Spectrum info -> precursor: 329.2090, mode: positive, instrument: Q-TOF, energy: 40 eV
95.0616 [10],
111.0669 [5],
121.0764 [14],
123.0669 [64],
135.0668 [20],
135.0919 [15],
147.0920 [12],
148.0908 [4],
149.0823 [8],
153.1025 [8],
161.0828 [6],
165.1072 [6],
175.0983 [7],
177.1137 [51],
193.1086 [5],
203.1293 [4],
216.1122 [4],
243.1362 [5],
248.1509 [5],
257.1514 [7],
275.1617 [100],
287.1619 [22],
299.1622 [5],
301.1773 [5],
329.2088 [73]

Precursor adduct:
[M+H]+
Computed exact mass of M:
328.2012
Formulas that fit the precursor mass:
C9H26ClFN10 (+0.8 ppm), C17H24N6O (+1.7 ppm), C14H25FN6O2 (-1.8 ppm), C9H28N8O3S (+3.7 ppm); 26 CHNOPSFCl formulas within 10 ppm
Which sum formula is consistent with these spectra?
C17H24N6O
Peak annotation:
275.1617 C13H19N6O+, 177.1137 C9H13N4+, 123.0669 C5H7N4+
Annotated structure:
C1(c2cnn(C)c2)CN(c2cc(NCC3CC3)ncn2)CC1CO
